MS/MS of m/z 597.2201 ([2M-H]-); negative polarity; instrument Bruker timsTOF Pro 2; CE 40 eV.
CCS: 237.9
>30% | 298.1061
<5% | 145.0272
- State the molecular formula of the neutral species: C15H16F3NO2
- Top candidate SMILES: O=C(O)C1CC2CCC1N2Cc1cccc(C(F)(F)F)c1
